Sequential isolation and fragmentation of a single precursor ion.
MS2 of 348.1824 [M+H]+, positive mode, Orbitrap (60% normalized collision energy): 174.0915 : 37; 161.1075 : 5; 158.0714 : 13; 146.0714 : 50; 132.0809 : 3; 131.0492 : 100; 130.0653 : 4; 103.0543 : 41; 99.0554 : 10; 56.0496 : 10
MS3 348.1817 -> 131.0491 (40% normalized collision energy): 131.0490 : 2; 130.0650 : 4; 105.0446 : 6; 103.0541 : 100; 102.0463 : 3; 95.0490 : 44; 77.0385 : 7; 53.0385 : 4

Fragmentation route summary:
C20H22N5O+ -(C11H15N5)-> C9H7O+
MolecularFormula: C20H21N5O. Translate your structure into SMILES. O=C1CC(c2ccccc2)N(Cc2ncnn2-c2ccccc2)CCN1.
